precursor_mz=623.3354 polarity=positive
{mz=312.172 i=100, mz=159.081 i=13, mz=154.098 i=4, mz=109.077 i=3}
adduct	[2M+H]+
formula	C18H21N3O2
fragments	312.172 C18H22N3O2+, 159.081 C11H11O+, 154.098 C7H12N3O+, 109.077 C6H9N2+
smiles	Cc1n[nH]c(C)c1CC(=O)NC(C)c1oc2ccccc2c1C
instrument	Bruker timsTOF Pro 2
collision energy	stepped 20/40/60 eV
ccs	242.7
